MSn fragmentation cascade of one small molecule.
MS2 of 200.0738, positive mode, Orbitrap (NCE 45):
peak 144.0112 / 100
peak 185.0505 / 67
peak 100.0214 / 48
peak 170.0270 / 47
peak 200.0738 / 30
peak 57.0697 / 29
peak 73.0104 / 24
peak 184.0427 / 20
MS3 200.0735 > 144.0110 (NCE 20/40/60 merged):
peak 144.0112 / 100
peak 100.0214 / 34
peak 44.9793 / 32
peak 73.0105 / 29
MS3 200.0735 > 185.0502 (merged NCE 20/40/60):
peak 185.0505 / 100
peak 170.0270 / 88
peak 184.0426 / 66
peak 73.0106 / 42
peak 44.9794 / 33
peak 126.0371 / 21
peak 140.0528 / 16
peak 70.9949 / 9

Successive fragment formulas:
C9H14NO2S+ -(C4H8)-> C5H6NO2S+
C9H14NO2S+ -(CH3)-> C8H11NO2S+
{"adduct": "[M+H]+", "formula": "C9H13NO2S", "name": "2-tert-butyl-4-methyl-1,3-thiazole-5-carboxylic acid", "smiles": "Cc1nc(C(C)(C)C)sc1C(=O)O"}
